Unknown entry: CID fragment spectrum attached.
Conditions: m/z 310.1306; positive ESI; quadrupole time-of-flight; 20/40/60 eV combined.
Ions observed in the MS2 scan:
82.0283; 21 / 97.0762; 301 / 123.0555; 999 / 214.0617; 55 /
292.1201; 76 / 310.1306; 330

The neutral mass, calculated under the [M+H]+ assumption, is 310.1306 - 1.0073 = 309.1233 Da.
Searched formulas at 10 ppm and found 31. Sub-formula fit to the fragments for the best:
C8H17ClFN9O +1.5 ppm, 100%
C16H15N5O2 +2.4 ppm, 100%
C11H15F4N5O +6.6 ppm, 100%
Fragment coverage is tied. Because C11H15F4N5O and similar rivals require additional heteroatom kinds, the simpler C16H15N5O2 is chosen (+2.4 ppm; RDBE 12).
Candidate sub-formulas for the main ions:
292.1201 C16H14N5O+, loss of water (H2O)
214.0617 C11H8N3O2+, loss of C5H8N2
123.0555 C6H7N2O+, loss of C10H9N3O
97.0762 C5H9N2+, loss of C11H7N3O2
Which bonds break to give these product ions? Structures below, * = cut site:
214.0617 *C(=O)Nc1cccc(Oc2cccnn2)c1
123.0555 *C(=O)c1cn(C)nc1C
97.0762 *c1cn(C)nc1C
Confirmed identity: 1,3-dimethyl-N-[3-(pyridazin-3-yloxy)phenyl]-1H-pyrazole-4-carboxamide, C16H15N5O2, Cc1nn(C)cc1C(=O)Nc1cccc(Oc2cccnn2)c1
